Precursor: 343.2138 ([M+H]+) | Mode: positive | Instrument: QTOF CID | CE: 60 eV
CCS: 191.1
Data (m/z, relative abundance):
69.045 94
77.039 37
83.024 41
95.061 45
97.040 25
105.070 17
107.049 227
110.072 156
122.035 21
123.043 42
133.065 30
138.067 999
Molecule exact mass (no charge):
342.2056
Q: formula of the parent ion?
C19H27N4O2+
MS2 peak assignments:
138.067 C6H8N3O+, 133.065 C9H9O+, 110.072 C5H8N3+, 107.049 C7H7O+, 95.061 C5H7N2+, 83.024 C3H3N2O+, 77.039 C6H5+, 69.045 C3H5N2+
Which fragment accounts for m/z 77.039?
C6H5+
Fragment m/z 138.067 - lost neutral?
C13H19NO
Any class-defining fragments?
107.049 = hydroxybenzyl; 77.039 = phenyl
Which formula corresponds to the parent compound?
C19H26N4O2
Unsaturation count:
9
List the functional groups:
phenol; urea; benzene ring; piperidine; pyrazole
Structural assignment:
N(C(=O)N1CCC(CCc2ccc(O)cc2)CC1)c1cc(C)nn1C
